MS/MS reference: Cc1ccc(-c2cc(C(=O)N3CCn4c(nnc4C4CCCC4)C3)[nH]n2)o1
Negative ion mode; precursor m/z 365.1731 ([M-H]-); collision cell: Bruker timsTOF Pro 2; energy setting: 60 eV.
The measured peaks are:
tall (30-100%): 106.0298 147.0561 [C8H7N2O-]
medium (5-30%): 105.0460 [C6H5N2-] 149.0959
short (0-5%): 81.0347 [C5H5O-] 119.0610 [C7H7N2-] 191.1293 [C10H15N4-] 216.0770 [C11H10N3O2-]
Ion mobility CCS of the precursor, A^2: 202.8
